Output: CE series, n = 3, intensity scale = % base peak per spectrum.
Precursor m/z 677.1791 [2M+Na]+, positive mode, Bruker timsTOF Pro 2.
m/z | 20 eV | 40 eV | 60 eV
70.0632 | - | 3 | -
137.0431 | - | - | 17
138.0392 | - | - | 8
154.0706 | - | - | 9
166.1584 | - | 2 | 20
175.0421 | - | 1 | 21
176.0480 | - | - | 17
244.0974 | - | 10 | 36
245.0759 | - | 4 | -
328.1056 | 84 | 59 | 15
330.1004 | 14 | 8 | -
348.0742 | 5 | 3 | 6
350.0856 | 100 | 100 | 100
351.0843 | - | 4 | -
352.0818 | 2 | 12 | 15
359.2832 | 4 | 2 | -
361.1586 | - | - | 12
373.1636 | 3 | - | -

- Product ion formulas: 350.0856 C15H21NNaO3S2+; 175.0421 C7H11O3S+; 137.0431 C8H9S+
- Give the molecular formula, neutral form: C15H21NO3S2
- Give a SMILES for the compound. O=C(CC1CCCS(=O)(=O)C1)N1CCCC1c1cccs1
